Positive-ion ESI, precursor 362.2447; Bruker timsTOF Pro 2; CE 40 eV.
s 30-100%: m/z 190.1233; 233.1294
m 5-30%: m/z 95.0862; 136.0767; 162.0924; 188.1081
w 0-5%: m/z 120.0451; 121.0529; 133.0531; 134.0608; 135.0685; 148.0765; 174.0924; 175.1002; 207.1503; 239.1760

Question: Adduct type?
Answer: [M+H]+
Question: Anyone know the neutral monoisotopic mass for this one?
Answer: 361.2365
Question: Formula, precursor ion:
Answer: C20H32N3O3+
Question: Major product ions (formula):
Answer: 239.1760 C13H23N2O2+, 233.1294 C13H17N2O2+, 190.1233 C12H16NO+, 188.1081 C12H14NO+, 174.0924 C11H12NO+, 162.0924 C10H12NO+, 136.0767 C8H10NO+, 95.0862 C7H11+
Question: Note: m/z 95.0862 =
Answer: C7H11+
Question: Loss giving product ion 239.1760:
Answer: C7H9NO
Question: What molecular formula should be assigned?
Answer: C20H31N3O3
Question: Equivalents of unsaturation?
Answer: 7
Question: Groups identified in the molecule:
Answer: alcohol, methoxy, aniline nitrogen, urea, benzene ring, piperidine
Question: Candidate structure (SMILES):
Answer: COc1ccccc1N1CCC(NC(=O)NCC2CCCC(O)C2)CC1
